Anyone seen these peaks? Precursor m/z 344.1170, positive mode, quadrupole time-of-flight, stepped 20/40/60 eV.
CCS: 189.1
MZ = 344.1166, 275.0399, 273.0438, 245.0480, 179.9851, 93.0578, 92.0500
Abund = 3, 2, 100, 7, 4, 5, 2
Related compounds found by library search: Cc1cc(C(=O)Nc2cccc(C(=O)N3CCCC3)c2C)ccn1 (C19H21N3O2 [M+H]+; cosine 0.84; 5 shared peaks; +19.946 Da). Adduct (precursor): [M+H]+. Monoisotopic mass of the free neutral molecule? 343.1088. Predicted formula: C18H18ClN3O2. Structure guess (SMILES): c1(Cl)ccc(C(=O)N2CCCC2)c(NC(=O)c2ccnc(C)c2)c1. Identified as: N-[5-chloro-2-(pyrrolidine-1-carbonyl)phenyl]-2-methylpyridine-4-carboxamide.
